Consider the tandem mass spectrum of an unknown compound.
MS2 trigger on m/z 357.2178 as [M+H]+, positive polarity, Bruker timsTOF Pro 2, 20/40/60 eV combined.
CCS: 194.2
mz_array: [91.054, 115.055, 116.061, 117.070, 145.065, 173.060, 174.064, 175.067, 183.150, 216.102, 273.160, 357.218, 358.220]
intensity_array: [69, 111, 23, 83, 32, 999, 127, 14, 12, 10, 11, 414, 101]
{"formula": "C21H28N2O3", "smiles": "o1cc(C(=O)N2CCN(C3CCOCC3)CC2C)c2cc(C)c(C)cc12"}
